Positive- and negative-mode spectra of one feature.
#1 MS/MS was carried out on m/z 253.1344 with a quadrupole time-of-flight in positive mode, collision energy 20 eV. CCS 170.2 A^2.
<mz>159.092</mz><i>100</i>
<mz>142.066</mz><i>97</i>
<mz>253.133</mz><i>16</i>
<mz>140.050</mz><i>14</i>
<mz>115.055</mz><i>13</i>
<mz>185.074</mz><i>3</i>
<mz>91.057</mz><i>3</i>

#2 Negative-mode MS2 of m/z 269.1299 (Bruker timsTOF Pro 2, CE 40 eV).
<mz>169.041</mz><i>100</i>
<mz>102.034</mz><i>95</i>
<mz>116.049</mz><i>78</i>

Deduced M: 270.1377 from 253.1344 as [M+H-H2O]+, 270.1372 from 269.1299 as [M-H]-.
Elemental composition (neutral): C16H18N2O2. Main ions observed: from the [M-H]- precursor, 116.049 C8H6N-; 102.034 C7H4N-. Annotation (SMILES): C1CCC1(O)CC(=O)NC1(c2cccc(C#N)c2)CC1.
